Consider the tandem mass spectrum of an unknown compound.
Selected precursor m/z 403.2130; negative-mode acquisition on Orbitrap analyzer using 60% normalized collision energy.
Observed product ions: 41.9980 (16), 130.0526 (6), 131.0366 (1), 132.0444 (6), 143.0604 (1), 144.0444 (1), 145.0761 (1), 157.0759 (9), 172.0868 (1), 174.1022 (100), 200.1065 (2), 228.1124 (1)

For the [M-H]- case the neutral comes to 403.2130 + 1.0073 = 404.2203 Da.
A 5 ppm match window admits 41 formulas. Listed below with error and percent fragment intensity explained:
C19H28F4N4O +0.9 ppm, 99%
C14H26F2N10O2 -1.4 ppm, 99%
C17H25FN10O +1.5 ppm, 100%
C24H28N4O2 -2.3 ppm, 100%
C15H30FN8O2P -2.6 ppm, 100%
Parsimony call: C24H28N4O2 (-2.3 ppm, RDBE 13) beats C17H25FN10O, which covers the fragments equally but needs more heteroatom kinds.
MS2 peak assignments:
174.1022 C10H12N3-, loss of C14H15NO2
157.0759 C10H9N2-, loss of C14H18N2O2
132.0444 C8H6NO-, loss of C16H21N3O
130.0526 C8H6N2-, loss of C16H21N2O2
41.9980 CNO-, loss of C23H27N3O; cyanate
Fragment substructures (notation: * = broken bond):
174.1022 *NCCCc1nc2ccccc2[nH]1
157.0759 *CCCc1nc2ccccc2[nH]1
132.0444 *N1Cc2ccccc2C1=O
130.0526 *Cc1nc2ccccc2[nH]1
These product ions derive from CC(C)CC(C(=O)NCCCc1nc2ccccc2[nH]1)N1Cc2ccccc2C1=O, molecular formula C24H28N4O2.
